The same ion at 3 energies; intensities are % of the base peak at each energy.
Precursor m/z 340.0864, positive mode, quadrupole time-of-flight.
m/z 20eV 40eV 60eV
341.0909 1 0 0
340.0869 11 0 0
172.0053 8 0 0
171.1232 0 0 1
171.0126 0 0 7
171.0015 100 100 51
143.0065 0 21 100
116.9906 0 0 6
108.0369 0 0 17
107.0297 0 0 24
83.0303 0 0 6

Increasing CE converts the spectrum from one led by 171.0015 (C8H5ClFO+) to one led by 143.0065 (C7H5ClF+).
1. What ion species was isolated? [M+H]+
2. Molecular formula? C15H15ClFN3O3
3. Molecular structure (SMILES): Cc1cc(C(=O)N2CCCC3(C2)NC(=O)NC3=O)c(Cl)cc1F
